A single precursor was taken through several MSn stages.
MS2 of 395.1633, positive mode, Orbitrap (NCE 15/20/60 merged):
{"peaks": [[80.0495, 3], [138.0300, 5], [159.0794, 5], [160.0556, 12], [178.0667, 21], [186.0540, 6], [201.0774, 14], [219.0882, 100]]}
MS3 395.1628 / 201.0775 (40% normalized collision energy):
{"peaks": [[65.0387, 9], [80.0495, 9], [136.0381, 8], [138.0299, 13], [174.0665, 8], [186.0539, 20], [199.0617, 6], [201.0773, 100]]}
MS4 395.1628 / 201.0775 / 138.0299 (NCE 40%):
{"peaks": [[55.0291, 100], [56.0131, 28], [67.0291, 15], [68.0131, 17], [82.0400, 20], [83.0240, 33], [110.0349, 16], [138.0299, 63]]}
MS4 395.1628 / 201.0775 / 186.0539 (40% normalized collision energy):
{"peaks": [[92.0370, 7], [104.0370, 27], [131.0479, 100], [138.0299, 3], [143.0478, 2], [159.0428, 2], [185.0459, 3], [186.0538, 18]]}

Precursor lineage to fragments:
C20H20FN6O2+, minus C10H11FN2O gives C10H9N4O+, minus CH3 gives C9H6N4O+
Question: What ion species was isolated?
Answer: [M+H]+
Question: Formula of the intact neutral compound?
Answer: C20H19FN6O2
Question: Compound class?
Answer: Haloquinolines
Question: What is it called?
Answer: Nanatinostat
Question: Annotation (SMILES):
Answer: Fc1ccc2nc(CNC3C4CN(c5ncc(C(=O)NO)cn5)CC43)ccc2c1
